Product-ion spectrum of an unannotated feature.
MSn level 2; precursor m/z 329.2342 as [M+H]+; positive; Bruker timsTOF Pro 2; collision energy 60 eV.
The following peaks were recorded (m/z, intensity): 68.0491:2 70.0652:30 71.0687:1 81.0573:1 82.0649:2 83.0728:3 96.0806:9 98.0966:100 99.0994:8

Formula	C19H28N4O
Groups	tertiary amine; nitrile; benzene ring; piperidine; piperazine
Smiles	c1ccc(OCCN2CCN(C3CCCN(C)C3)CC2)c(C#N)c1
